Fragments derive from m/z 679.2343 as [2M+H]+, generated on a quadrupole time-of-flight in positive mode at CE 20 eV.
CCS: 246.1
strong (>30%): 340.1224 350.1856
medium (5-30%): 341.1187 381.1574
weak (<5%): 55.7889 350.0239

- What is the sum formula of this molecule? C17H14FN5O2
